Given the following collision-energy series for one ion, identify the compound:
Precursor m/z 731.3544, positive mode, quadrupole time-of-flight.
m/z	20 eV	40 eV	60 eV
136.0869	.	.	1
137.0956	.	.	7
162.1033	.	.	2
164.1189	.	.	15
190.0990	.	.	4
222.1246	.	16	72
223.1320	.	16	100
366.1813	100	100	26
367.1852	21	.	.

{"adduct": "[2M+H]+", "fragments": "366.1813 C21H24N3O3+, 222.1246 C11H16N3O2+, 164.1189 C9H14N3+", "formula": "C21H23N3O3", "smiles": "n1nc2n(c1C(C)Oc1ccc3ccccc3c1)CCC(C(=O)OC)CC2"}
